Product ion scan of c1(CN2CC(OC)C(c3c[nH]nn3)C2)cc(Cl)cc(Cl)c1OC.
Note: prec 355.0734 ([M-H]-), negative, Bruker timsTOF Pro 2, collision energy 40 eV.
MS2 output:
173.964=100
201.982=12
239.997=10
160.957=10 "C6H3Cl2O-"
135.068=7 "C6H7N4-"
187.967=7 "C7H4Cl2NO-"
107.048=5
242.013=4
104.038=3 "C6H4N2-"
110.999=3 "C6H4Cl-"
CCS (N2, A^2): 182.6
